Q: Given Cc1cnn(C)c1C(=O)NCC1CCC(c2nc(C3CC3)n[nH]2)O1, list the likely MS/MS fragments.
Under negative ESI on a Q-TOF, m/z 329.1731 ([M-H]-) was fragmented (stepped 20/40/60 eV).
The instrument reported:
high [above 30% of base peak] at m/z 148.0882 [C8H10N3-]	329.1738 [C16H21N6O2-].
mid [5-30%] at m/z 180.0780 [C8H10N3O2-]	311.1621 [C16H19N6O-].
low [below 5%] at m/z 84.0084 [C3H2NO2-]	134.0723 [C7H8N3-]	136.0513 [C6H6N3O-]	147.0799	190.0987 [C10H12N3O-].
Collision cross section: 180.2
